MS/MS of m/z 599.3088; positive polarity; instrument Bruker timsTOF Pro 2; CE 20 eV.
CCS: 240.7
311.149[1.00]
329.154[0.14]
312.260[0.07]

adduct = [2M+Na]+
formula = C15H20N4O2
precursor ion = C30H40N8NaO4+
fragments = 311.149 C15H20N4NaO2+
rdbe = 8
